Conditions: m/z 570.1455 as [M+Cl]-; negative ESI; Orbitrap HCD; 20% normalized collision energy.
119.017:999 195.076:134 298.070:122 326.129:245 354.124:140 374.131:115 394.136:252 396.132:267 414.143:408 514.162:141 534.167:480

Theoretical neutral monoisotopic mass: 535.1764. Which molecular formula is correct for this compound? C23H29F4N3O5S. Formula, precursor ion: C23H29ClF4N3O5S-. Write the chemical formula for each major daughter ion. 534.167 C23H28F4N3O5S-, 514.162 C23H27F3N3O5S-, 119.017 C4H7O2S-. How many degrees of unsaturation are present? 9. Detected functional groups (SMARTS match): amide, sulfone, ketone, secondary amine, benzene ring, trifluoromethyl, aryl fluoride. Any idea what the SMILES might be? c1cc(F)ccc1C(NC(CS(=O)(=O)CC1CC1)C(=O)NC(CC)C(=O)C(=O)NC1CC1)C(F)(F)F.
